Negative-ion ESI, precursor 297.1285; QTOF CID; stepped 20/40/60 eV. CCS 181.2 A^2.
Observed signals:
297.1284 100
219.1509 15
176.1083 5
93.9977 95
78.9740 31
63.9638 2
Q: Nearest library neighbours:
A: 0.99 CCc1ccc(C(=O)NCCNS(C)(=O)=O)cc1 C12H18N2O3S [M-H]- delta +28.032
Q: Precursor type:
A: [M-H]-
Q: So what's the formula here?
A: C14H22N2O3S
Q: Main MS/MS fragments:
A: 219.1509 C13H19N2O-; 176.1083 C11H14NO-; 93.9977 CH4NO2S-; 78.9740 HNO2S-
Q: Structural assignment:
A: C(CNS(C)(=O)=O)NC(=O)c1ccc(C(C)(C)C)cc1
